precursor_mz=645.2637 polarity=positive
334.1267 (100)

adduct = [2M+Na]+
neutral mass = 311.1369
formula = C15H21NO6
instrument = Bruker timsTOF Pro 2
collision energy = 40 eV
ccs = 232.2
